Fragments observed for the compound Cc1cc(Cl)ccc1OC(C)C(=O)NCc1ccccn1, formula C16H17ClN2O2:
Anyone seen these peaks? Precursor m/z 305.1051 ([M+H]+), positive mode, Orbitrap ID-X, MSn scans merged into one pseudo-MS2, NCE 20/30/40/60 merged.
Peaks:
53.0385 , 15; 80.0494 , 33; 105.0572 , 10; 106.0651 , 14; 107.0603 , 100; 109.0760 , 18; 110.0599 , 17; 125.0151 , 9; 135.0916 , 9; 164.0945 , 75; 169.0416 , 11; 305.1053 , 66
